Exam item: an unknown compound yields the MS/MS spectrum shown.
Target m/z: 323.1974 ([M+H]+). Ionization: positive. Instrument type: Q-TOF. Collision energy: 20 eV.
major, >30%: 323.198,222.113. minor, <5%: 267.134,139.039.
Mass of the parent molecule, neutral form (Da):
322.1893
What's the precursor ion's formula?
C17H27N2O4+
Note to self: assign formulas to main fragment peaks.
267.134 C13H19N2O4+; 222.113 C12H16NO3+
What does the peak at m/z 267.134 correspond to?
C13H19N2O4+
Can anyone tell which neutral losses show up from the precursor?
C4H8 (butene) to 267.134
Formula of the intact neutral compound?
C17H26N2O4
Calc. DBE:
6
Key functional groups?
amide; methoxy; tertiary amine; piperidine
Identified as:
N-tert-butyl-1-[(5-methoxy-4-oxo-4H-pyran-2-yl)methyl]piperidine-2-carboxamide
Proposed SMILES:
C1CCC(C(=O)NC(C)(C)C)N(Cc2cc(=O)c(OC)co2)C1
